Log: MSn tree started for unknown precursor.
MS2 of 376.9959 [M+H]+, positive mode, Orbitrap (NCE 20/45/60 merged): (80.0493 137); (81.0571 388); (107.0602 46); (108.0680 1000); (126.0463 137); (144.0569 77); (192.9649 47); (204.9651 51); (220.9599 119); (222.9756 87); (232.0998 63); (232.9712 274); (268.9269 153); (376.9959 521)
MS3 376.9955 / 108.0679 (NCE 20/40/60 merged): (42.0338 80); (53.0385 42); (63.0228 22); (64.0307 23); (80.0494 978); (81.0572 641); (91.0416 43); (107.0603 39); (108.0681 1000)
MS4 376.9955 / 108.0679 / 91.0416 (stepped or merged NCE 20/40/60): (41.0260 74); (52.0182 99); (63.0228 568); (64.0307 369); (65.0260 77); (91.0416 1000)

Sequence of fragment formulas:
C16H14BrN2O2S+, minus C10H6BrO2S gives C6H8N2+, minus H3N gives C6H5N+
1. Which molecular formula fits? C16H13BrN2O2S
2. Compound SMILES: Cc1cccc(NS(=O)(=O)c2ccc(Br)c3ccccc23)n1
